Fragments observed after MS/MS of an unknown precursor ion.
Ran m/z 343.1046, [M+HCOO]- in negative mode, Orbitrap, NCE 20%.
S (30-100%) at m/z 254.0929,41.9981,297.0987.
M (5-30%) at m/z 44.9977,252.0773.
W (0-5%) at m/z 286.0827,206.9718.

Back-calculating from [M+HCOO]-, 343.1046 - 44.9982 yields a neutral mass of 298.1064 Da.
Candidates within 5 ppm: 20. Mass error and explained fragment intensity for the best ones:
C15H14N4O3 -0.6 ppm, 100%
C10H15ClN8O +2.2 ppm, 100%
C9H15N8O2P +2.8 ppm, 100%
C10H14F4N4O2 +3.7 ppm, 100%
C10H23ClN4S2 +3.8 ppm, 100%
Tied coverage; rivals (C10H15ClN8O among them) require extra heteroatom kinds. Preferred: C15H14N4O3, -0.6 ppm, RDBE 11.
Here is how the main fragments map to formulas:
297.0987 C15H13N4O3-, loss of formic acid from the adduct (CH2O2)
254.0929 C14H12N3O2-, loss of C2H3NO3
252.0773 C14H10N3O2-, loss of C2H5NO3
41.9981 CNO-, loss of C15H15N3O4; cyanate
Pretty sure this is NC(=O)c1cccc(C(=O)NC(C(N)=O)c2ccccc2)n1 - formula checks out as C15H14N4O3.
FYI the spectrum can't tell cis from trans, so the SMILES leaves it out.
